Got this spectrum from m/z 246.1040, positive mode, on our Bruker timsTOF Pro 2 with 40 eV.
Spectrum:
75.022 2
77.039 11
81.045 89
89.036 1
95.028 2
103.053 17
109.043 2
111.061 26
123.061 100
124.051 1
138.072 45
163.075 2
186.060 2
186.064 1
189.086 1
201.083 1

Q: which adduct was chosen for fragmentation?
[M+H]+
Which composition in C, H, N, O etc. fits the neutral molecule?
C13H12FN3O
Precursor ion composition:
C13H13FN3O+
Degree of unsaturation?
9
Structural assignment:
O=C(NCc1ccc(F)c(C)c1)c1cnccn1
Identify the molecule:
N-[(4-fluoro-3-methylphenyl)methyl]pyrazine-2-carboxamide
